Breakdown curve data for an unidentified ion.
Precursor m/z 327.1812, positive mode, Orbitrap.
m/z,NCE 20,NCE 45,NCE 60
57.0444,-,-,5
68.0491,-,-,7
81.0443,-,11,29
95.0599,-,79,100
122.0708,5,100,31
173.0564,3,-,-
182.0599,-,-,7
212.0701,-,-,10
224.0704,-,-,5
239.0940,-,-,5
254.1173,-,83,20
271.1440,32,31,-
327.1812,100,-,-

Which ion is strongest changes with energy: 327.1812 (C18H23N4O2+) at the low end, 95.0599 (C5H7N2+) at the high end.
What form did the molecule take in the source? [M+H]+. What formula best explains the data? C18H22N4O2. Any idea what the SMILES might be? CNc1nc(C)cc(C(=O)N2CCCCc3c(OC)cccc32)n1.
